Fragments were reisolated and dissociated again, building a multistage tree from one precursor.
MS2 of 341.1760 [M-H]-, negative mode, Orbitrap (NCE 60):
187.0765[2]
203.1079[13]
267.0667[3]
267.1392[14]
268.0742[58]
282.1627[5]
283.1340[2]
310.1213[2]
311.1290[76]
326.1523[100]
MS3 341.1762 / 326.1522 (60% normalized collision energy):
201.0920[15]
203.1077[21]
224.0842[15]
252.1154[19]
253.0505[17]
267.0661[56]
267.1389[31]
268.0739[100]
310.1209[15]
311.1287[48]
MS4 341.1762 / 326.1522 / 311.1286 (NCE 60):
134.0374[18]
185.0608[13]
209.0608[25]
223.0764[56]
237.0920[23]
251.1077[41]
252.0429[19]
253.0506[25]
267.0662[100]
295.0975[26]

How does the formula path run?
C21H25O4-, minus CH3 gives C20H22O4-, minus CH3 gives C19H19O4-
{"formula": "C21H26O4", "class": "Lipids and lipid-like molecules / Steroids and steroid derivatives", "smiles": "COc1c(C(C)C)cc(O)c2c1CCC1C3=C(CCC21C)C(=O)OC3", "name": "Neotriptophenolide"}
